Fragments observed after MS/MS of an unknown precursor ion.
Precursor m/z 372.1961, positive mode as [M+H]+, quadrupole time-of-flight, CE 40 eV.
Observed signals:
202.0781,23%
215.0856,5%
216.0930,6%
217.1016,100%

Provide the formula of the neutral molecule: C25H25NO2. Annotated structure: O=C(NC(c1ccccc1)c1cccc2ccccc12)C1CC12CCOCC2.
